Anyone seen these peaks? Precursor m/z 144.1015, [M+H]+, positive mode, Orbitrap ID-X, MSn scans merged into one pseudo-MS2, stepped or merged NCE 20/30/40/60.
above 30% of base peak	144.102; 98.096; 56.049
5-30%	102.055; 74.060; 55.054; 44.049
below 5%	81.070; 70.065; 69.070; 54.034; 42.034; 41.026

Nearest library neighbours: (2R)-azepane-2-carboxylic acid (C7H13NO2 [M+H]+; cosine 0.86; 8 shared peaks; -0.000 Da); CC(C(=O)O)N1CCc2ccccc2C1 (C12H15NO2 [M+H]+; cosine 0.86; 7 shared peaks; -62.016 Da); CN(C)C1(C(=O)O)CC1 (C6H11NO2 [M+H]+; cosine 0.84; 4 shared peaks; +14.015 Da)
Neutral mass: 143.0946
Formulas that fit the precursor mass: C7H13NO2 (-2.8 ppm)
Based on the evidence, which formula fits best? C7H13NO2
Product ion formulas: 102.055 C4H8NO2+; 98.096 C6H12N+; 74.060 C3H8NO+; 69.070 C5H9+; 56.049 C3H6N+; 55.054 C4H7+; 44.049 C2H6N+; 41.026 C2H3N+
Neutral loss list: CH2O2 (formic acid (or H2O + CO)) to 98.096, C2H5NO2 (glycine) to 69.070
Connectivity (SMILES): CC1CN(C(C)C(=O)O)C1
